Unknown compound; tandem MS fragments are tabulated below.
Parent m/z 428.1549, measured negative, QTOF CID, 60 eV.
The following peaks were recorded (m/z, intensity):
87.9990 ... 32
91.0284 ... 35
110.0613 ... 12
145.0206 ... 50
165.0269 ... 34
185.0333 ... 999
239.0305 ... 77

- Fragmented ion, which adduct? [M+HCOO]-
- State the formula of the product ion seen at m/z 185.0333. C8H4F3N2-
- What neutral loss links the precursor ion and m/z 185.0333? C10H17N3O4
- Anyone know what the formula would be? C17H20F3N5O2
- Number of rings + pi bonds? 9
- Identify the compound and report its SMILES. C1C(C(=O)NCCN)CCCN1C(=O)c1c(C(F)(F)F)nc2ccccn12
